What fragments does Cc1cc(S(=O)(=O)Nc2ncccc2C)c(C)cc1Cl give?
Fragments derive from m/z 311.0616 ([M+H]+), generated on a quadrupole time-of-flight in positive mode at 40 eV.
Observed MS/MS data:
<mz>77.039 80.050 81.058 91.042 103.055 107.061 108.069 139.031 209.108 210.116 245.083</mz>
<intensity>3 11 11 5 13 9 100 20 3 6 4</intensity>
<ann>"C6H5+" "C5H6N+" "" "C6H5N+" "C8H7+" "C6H7N2+" "C6H8N2+" "C8H8Cl+" "" "" ""</ann>
CCS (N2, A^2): 168.4
